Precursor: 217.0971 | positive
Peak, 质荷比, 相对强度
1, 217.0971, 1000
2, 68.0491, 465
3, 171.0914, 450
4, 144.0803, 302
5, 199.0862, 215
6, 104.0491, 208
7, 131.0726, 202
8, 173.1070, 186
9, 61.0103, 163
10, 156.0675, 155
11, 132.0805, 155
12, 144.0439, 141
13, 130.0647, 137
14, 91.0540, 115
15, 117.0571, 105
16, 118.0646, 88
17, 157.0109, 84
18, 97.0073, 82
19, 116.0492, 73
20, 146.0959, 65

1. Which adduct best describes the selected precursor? [M+H]+
2. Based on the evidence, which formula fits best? C12H12N2O2
3. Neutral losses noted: H2O (water) to 199.0862, CO2 (carbon dioxide) to 173.1070, CH2O2 (formic acid (or H2O + CO)) to 171.0914
4. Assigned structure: Cc1cc(C(=O)O)c(C)n1-c1ccccn1
5. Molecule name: 2,5-dimethyl-1-(pyridin-2-yl)-1H-pyrrole-3-carboxylic acid
6. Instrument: Orbitrap ID-X
7. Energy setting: 45% (normalized)
